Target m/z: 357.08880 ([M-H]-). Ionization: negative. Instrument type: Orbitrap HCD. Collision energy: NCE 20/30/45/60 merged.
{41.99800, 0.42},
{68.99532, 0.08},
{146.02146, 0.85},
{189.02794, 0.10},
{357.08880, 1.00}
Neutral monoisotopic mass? 358.0963
Write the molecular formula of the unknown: C16H17F3N2O2S
Label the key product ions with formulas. 189.02794 C7H4F3N2O-, 68.99532 CF3-, 41.99800 CNO-
Can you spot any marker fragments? 41.99800 = cyanate
Substructures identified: amide, alcohol, pyridine, thiophene, trifluoromethyl
Identify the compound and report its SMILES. O=C(NCCC(CCO)c1cccs1)c1ccc(C(F)(F)F)nc1
